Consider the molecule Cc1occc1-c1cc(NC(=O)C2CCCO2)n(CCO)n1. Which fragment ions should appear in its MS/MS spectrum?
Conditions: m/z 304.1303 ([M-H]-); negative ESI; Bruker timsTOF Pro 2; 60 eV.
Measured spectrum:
161.0597 (1000)
134.0728 (734) (C7H8N3-)
162.0668 (664)
115.0407 (388)
160.0512 (323)
176.0819 (285)
188.0465 (274)
162.0719 (110)
106.0414 (90) (C5H4N3-)
144.0561 (58)
116.0499 (54)
118.0538 (47) (C7H6N2-)
107.0520 (44)
148.0543 (38) (C7H6N3O-)
133.0629 (36)
120.0590 (35) (C6H6N3-)
Collision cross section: 177.0
